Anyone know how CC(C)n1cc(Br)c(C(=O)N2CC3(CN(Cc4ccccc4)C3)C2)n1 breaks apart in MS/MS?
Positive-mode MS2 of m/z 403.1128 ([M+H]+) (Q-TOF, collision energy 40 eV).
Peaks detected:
91.0551 100
172.9350 27
214.9819 27
Ion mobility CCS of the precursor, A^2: 202.8
